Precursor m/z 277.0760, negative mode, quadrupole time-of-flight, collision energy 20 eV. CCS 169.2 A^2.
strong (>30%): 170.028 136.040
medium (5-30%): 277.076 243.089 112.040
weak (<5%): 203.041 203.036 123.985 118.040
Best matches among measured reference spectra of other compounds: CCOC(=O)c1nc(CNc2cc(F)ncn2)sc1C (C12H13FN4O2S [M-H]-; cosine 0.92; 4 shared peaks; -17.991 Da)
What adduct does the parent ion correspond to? [M-H]-
Which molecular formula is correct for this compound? C12H14N4O2S
Fragment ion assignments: 203.041 C9H7N4S-, 170.028 C7H8NO2S-
Q: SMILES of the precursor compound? CCOC(=O)c1nc(CNc2cnccn2)sc1C
